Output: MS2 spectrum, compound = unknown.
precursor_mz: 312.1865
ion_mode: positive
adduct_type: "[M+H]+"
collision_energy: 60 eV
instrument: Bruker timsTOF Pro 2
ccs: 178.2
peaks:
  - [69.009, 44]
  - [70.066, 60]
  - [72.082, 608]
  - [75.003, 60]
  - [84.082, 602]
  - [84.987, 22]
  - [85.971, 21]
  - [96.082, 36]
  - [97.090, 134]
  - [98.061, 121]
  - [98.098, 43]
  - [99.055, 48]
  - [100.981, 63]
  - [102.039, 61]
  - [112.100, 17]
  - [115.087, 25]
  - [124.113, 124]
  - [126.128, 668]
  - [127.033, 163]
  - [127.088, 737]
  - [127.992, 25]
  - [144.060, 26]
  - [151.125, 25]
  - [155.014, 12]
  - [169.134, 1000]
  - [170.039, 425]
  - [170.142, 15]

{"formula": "C14H25N5OS", "smiles": "CCC(CNC(=O)Nc1nnc(C(C)C)s1)N1CCCC1"}
